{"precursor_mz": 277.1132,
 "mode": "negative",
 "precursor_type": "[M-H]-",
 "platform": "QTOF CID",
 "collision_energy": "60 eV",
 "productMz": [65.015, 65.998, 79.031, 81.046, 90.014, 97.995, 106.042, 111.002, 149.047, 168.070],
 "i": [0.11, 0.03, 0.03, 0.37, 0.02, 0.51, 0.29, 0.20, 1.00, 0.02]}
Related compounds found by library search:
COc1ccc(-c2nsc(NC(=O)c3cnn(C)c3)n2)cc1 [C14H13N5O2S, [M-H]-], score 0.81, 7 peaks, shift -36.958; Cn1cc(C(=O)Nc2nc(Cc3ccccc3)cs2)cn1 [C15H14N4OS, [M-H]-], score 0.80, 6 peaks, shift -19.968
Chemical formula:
C13H18N4OS
Identify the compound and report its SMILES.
Cn1cc(C(=O)Nc2nc(CC(C)(C)C)cs2)cn1
